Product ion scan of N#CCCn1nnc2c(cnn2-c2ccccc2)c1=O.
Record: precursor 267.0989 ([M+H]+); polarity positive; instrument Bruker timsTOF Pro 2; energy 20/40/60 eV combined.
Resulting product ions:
77.039   332 "C6H5+", 89.039   111,
91.041   71, 92.050   87,
104.049   122, 114.034   73,
116.049   171, 119.060   101,
131.061   127, 141.044   71,
143.061   157, 144.057   163,
156.056   145, 170.072   101,
184.051   242, 185.059   245,
186.067   999, 198.066   105,
214.072   203 "C10H8N5O+", 267.100   785 "C13H11N6O+"
